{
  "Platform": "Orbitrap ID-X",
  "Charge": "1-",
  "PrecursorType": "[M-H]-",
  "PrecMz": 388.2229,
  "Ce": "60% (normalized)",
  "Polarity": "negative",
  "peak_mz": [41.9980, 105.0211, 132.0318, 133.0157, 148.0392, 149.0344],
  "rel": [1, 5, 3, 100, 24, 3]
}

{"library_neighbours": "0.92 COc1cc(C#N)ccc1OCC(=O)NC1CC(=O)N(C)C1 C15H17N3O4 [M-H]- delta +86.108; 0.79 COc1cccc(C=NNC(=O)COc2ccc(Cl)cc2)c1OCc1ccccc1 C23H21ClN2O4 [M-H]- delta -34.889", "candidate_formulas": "C16H31F4N3O3 (+0.1 ppm), C11H29F2N9O4 (-2.3 ppm), C21H31N3O4 (-3.3 ppm); 21 CHNOPSFCl formulas within 5 ppm", "formula": "C21H31N3O4", "fragments": "148.0392 C8H6NO2-, 105.0211 C6H3NO-", "smiles": "COc1cc(C=NNC(=O)C2CCC(C(C)(C)C)CC2)ccc1OCC(N)=O"}
